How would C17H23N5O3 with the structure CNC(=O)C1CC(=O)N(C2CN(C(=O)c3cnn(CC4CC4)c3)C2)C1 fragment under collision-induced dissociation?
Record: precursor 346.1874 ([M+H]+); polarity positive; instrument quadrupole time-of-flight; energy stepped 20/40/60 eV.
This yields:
strong (>30%): 346.1886 [C17H24N5O3+] 199.1089 149.0718 [C8H9N2O+] 95.0246 [C4H3N2O+]
medium (5-30%): 204.1143 [C11H14N3O+] 181.0985 [C9H13N2O2+] 169.0981 [C8H13N2O2+] 155.0823 [C7H11N2O2+] 140.0714 [C7H10NO2+] 126.0559 [C6H8NO2+] 122.0606 [C7H8NO+]
weak (<5%): 180.1140 [C9H14N3O+] 178.0988 [C9H12N3O+] 114.0556 [C5H8NO2+] 96.0812 [C6H10N+] 94.0656 [C6H8N+] 86.0604 [C4H8NO+]
